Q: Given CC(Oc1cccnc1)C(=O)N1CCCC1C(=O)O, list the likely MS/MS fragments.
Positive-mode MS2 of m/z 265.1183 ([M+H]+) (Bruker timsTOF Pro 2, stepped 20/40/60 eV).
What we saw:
96.0447:100 265.1187:36 142.0865:17 70.0651:16 96.0810:5 78.0337:3 122.0606:3 68.0494:3
CCS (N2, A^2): 155.6
